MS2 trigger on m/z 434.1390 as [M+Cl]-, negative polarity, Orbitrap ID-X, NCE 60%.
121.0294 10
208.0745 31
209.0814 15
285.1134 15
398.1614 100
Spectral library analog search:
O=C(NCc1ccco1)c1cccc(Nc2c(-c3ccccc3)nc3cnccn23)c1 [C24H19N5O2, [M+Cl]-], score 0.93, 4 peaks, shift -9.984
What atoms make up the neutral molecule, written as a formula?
C23H21N5O2
Write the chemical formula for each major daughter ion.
398.1614 C23H20N5O2-, 208.0745 C12H8N4-
Substructures:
amide, aniline nitrogen, benzene ring, morpholine, imidazole
Candidate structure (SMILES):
O=C(c1cccc(Nc2c(-c3ccccc3)nc3cnccn23)c1)N1CCOCC1
Compound:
N-[3-(MORPHOLINE-4-CARBONYL)PHENYL]-2-PHENYLIMIDAZO[1,2-A]PYRAZIN-3-AMINE
